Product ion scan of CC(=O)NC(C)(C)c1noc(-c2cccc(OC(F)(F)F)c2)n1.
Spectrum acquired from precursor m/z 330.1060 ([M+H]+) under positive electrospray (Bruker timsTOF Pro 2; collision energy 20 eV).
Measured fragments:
100.076 5 C5H10NO+
189.016 36
271.070 100 C12H10F3N2O2+
288.096 48 C12H13F3N3O2+
330.107 13 C14H15F3N3O3+
Ion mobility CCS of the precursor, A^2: 172.8
